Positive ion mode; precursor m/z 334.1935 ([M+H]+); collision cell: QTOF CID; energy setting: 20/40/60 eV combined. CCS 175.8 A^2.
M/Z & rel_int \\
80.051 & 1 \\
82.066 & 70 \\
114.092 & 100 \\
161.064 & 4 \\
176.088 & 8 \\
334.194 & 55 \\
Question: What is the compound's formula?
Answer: C18H24FN3O2
Question: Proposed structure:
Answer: COC1CC(C(=O)NCCc2cn(C)c3cc(F)ccc23)N(C)C1
